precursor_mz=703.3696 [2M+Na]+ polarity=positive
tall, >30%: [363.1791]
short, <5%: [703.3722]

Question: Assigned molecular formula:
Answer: C19H24N4O2
Question: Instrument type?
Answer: Bruker timsTOF Pro 2
Question: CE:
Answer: stepped 20/40/60 eV
Question: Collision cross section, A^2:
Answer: 258.9
